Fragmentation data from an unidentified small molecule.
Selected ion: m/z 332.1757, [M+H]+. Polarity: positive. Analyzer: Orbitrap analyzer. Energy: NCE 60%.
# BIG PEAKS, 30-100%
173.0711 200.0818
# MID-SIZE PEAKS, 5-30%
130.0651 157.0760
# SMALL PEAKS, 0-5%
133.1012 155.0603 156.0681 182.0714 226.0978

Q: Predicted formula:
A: C21H21N3O
Q: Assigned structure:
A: Cc1ccc(C(C)NC(=O)c2ccc(-c3cccnc3)nc2)c(C)c1
